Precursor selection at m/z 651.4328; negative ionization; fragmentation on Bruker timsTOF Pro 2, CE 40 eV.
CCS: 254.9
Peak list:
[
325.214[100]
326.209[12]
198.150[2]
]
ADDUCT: [2M-H]-
FORMULA: C17H30N2O4
FRAGMENTS: 325.214 C17H29N2O4-
GROUPS: carboxylic acid, amide, tertiary amine, morpholine
NAME: 2-[methyl({4-[1-(2-methylpropyl)cyclobutanecarbonyl]morpholin-2-yl}methyl)amino]acetic acid
SMILES: C1CCC1(CC(C)C)C(=O)N1CCOC(CN(C)CC(=O)O)C1
